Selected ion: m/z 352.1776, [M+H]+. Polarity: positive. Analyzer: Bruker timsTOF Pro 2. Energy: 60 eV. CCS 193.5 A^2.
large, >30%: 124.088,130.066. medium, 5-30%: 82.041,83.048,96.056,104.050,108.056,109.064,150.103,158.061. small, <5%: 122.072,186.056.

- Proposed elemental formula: C19H21N5O2
- Molecular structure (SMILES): Cc1nc(-c2ccccc2)oc1C(=O)NC(C)c1nnc2n1CCCC2
